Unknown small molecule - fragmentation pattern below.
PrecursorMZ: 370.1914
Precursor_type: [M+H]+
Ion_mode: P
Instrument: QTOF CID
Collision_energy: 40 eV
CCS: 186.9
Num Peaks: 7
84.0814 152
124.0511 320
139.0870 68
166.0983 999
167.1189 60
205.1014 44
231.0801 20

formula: C16H27N5O3S
smiles: CC(C)c1nn(C)cc1NC(=O)N1CCCC(N2CCCS2(=O)=O)C1
